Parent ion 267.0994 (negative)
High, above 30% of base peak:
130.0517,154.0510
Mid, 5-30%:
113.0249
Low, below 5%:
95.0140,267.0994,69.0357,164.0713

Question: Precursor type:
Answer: [M-H]-
Question: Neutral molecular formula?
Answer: C12H16N2O5
Question: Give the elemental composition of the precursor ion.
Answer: C12H15N2O5-
Question: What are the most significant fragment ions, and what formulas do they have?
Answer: 154.0510 C7H8NO3-, 130.0517 C5H8NO3-, 113.0249 C5H5O3-
Question: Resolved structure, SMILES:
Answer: Cc1noc(C)c1CC(=O)N1CCOCC1C(=O)O
Question: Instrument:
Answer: Bruker timsTOF Pro 2
Question: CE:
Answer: 20 eV
Question: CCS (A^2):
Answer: 161.2
